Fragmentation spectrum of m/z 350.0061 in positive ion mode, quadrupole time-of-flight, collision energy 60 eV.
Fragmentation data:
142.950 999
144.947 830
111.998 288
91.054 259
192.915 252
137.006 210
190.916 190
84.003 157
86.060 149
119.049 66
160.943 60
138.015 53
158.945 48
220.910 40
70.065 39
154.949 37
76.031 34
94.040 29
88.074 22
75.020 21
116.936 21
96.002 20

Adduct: [M+H]+
Neutral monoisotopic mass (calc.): 348.9983
Based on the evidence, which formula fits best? C12H16BrNO4S
What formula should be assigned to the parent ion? C12H17BrNO4S+
Give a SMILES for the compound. CCOc1ccc(Br)cc1S(=O)(=O)N1CCOCC1
